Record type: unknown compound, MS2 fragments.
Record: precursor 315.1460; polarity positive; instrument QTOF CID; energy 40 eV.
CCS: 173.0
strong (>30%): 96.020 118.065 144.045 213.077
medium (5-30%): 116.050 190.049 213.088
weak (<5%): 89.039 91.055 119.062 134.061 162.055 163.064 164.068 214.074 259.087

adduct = [M+H]+
formula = C16H18N4O3
smiles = N1(C(=O)c2ncn(C(C)(C)C)n2)CC(C(=O)O)c2ccccc21
name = 1-(1-tert-butyl-1H-1,2,4-triazole-3-carbonyl)-2,3-dihydro-1H-indole-3-carboxylic acid
